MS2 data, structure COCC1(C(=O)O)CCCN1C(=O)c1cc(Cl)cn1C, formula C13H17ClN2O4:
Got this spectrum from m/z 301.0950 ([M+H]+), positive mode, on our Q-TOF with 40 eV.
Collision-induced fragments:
strong (>30%): 142.0062 [C6H5ClNO+]
medium (5-30%): 87.0000 114.0112 [C5H5ClN+] 114.0920 [C6H12NO+] 269.0691 [C12H14ClN2O3+]
weak (<5%): 78.0344 [C5H4N+] 82.0656 [C5H8N+]
CCS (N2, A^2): 164.2
